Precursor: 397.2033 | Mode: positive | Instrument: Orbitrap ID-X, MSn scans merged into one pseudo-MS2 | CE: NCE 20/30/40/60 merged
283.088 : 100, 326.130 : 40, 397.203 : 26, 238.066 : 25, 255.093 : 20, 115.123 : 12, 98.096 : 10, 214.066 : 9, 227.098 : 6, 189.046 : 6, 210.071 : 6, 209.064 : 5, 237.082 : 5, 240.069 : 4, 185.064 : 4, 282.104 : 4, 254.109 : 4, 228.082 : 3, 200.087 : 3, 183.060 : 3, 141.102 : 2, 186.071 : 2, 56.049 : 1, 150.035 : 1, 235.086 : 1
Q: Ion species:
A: [M+H]+
Q: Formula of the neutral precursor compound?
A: C22H25FN4O2
Q: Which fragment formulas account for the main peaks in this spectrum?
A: 326.130 C18H17FN3O2+, 283.088 C16H12FN2O2+, 255.093 C15H12FN2O+, 238.066 C15H9FNO+, 227.098 C14H12FN2+, 210.071 C14H9FN+, 115.123 C6H15N2+, 98.096 C6H12N+
Q: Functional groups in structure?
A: amide, lactam, tertiary amine, benzene ring, pyrrolidine, aryl fluoride
Q: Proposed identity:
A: Toceranib
Q: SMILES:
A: Cc1[nH]c(C=C2C(=O)Nc3ccc(F)cc32)c(C)c1C(=O)NCCN1CCCC1
